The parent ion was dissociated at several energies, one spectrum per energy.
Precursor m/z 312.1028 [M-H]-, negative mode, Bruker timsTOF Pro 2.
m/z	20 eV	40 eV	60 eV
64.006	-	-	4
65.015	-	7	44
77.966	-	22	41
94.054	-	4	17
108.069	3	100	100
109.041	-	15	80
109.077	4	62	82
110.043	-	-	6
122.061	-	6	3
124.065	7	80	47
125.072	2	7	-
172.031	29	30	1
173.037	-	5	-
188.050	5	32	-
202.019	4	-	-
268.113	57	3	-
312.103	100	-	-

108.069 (C6H8N2-) becomes the base peak at high energy, while 312.103 (C13H18N3O4S-) holds that role at low energy.
{"fragments": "268.113 C12H18N3O2S-; 188.050 C6H10N3O2S-; 172.031 C6H8N2O2S-; 109.077 C6H9N2-; 108.069 C6H8N2-; 94.054 C5H6N2-; 77.966 NO2S-; 65.015 C3HN2-", "formula": "C13H19N3O4S", "smiles": "CC(C)c1nc(S(=O)(=O)N2CC3(C)CC2(C(=O)O)C3)c[nH]1", "name": "4-methyl-2-{[2-(propan-2-yl)-1H-imidazol-4-yl]sulfonyl}-2-azabicyclo[2.1.1]hexane-1-carboxylic acid"}
